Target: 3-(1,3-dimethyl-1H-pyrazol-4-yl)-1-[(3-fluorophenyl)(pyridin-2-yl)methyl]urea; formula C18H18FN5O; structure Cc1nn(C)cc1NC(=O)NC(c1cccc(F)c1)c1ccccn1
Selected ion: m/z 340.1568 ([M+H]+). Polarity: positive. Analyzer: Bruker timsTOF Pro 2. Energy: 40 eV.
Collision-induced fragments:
strong (>30%): 186.0719 [C12H9FN+]
medium (5-30%): 185.0638 [C12H8FN+]
